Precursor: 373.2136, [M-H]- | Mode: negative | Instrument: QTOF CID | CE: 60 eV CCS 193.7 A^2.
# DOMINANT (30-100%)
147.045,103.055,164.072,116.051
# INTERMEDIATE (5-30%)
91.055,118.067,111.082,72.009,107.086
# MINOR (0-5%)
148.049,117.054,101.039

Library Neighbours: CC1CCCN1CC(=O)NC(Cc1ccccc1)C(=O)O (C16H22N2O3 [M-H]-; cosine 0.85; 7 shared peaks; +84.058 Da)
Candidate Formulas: C21H30N2O4 (+0.9 ppm), C19H35O5P (-3.6 ppm), C16H30F4N2O3 (+4.3 ppm), C11H32Cl2N10 (+5.4 ppm), C19H27FN6O (-5.8 ppm); 42 CHNOPSFCl formulas within 10 ppm
Formula: C21H30N2O4
Fragments: 118.067 C8H8N-, 116.051 C8H6N-, 111.082 C7H11O-, 107.086 C8H11-, 103.055 C8H7-, 91.055 C7H7-, 72.009 C2H2NO2-
Smiles: O=C(NC(Cc1ccccc1)C(=O)N1CCOCC1)C(O)C1CCCCC1
